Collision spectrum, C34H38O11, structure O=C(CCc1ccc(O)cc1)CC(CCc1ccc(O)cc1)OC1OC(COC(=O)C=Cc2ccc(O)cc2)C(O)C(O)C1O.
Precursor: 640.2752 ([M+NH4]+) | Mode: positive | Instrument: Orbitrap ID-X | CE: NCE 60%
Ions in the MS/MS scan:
+++ >30%: [147.044]
++ 5-30%: [91.054 / 107.049 / 119.049]
+ <5%: [81.033 / 133.065]
